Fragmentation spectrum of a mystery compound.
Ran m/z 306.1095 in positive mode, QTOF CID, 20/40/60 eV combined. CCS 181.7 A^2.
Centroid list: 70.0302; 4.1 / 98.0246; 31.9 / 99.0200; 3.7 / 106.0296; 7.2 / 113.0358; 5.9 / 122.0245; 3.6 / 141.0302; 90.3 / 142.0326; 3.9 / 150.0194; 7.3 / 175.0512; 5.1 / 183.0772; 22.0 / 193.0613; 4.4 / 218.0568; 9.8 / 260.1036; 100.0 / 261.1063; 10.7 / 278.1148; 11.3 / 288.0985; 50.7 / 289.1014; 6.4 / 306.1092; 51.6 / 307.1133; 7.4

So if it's [M+H]+, the molecule itself is 306.1095 - 1.0073 = 305.1022 Da.
How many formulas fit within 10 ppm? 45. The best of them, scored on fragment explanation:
C13H21FNO2PS +2.5 ppm, 91%
C14H15N3O5 +3.5 ppm, 93%
C12H17F2N3O2S +4.2 ppm, 95%
Equal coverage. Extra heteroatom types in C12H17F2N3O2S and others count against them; C14H15N3O5 stands (+3.5 ppm, RDBE 9).
Identify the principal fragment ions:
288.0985 C14H14N3O4+, loss of water (H2O)
278.1148 C13H16N3O4+, loss of carbon monoxide (CO)
260.1036 C13H14N3O3+, loss of formic acid (or H2O + CO) (CH2O2)
218.0568 C10H8N3O3+, loss of C4H8O2
183.0772 C8H11N2O3+, loss of C6H5NO2
141.0302 C5H5N2O3+, loss of C9H11NO2
98.0246 C4H4NO2+, loss of C10H12N2O3
Substructures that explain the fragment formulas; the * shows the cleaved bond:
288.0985 *C(=O)c1ccc(C(=O)NC2CC(=O)N(C(C)C)C2=O)cn1
260.1036 *c1ccc(C(=O)NC2CC(=O)N(C(C)C)C2=O)cn1
218.0568 *c1ccc(C(=O)NC2CC(=O)N(*)C2=O)cn1
183.0772 *C(=O)NC1CC(=O)N(C(C)C)C1=O
The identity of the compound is CC(C)N1C(=O)CC(NC(=O)c2ccc(C(=O)O)nc2)C1=O, formula C14H15N3O5.
